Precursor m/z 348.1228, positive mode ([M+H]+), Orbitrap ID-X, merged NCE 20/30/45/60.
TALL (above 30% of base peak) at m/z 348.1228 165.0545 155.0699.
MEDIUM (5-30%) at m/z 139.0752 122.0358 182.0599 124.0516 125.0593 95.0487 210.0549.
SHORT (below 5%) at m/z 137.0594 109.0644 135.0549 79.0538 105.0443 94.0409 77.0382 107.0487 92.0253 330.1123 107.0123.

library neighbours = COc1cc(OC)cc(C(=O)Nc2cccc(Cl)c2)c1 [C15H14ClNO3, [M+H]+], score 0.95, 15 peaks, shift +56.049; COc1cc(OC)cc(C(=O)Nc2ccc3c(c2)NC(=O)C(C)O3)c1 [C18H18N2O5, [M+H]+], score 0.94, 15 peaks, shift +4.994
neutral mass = 347.1158
candidate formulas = C11H15F2N7O4 (+0.5 ppm), C21H17NO4 (-0.7 ppm), C15H18N5O3P (+2.3 ppm), C16H26ClNOS2 (+3.1 ppm), C12H26ClNO6S (-4.1 ppm); 39 CHNOPSFCl formulas within 5 ppm
formula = C21H17NO4
fragments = 210.0549 C13H8NO2+; 182.0599 C12H8NO+; 165.0545 C9H9O3+; 139.0752 C8H11O2+; 125.0593 C7H9O2+; 124.0516 C7H8O2+; 122.0358 C7H6O2+; 95.0487 C6H7O+
smiles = COc1cc(OC)cc(C(=O)Nc2ccc3c(c2)oc2ccccc23)c1
